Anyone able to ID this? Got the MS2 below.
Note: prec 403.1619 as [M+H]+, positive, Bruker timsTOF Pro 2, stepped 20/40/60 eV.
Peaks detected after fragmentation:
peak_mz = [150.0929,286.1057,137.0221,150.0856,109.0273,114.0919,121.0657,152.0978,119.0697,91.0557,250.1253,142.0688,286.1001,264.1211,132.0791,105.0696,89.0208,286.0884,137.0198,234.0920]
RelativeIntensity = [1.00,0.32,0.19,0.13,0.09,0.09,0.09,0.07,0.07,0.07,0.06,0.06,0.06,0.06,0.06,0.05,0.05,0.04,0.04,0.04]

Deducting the [M+H]+ adduct from the precursor gives 403.1619 - 1.0073 = 402.1546 Da.
Elemental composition C22H21F3N2O2 (-2.2 ppm, RDBE 12), picked from 139 formulas within 10 ppm.
Working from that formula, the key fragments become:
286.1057 C14H15F3NO2+, loss of C8H7N
286.0884 C19H12NO2+, loss of C3H10F3N
250.1253 C14H17FNO2+, loss of C8H5F2N
137.0221 C5H4F3O+, loss of C17H18N2O
132.0791 C9H10N+, loss of C13H12F3NO2
105.0696 C8H9+, loss of C14H13F3N2O2
89.0208 C4H3F2+, loss of C18H19FN2O2
Which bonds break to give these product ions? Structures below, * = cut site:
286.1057 *C(CNC(=O)C1CC1C(F)(F)F)c1ccc(OC)cc1
137.0221 *C(=O)C1CC1C(F)(F)F
132.0791 *C(*)c1c[nH]c2ccccc12
The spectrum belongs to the C22H21F3N2O2 compound COc1ccc(C(CNC(=O)C2CC2C(F)(F)F)c2c[nH]c3ccccc23)cc1.
Stereoisomers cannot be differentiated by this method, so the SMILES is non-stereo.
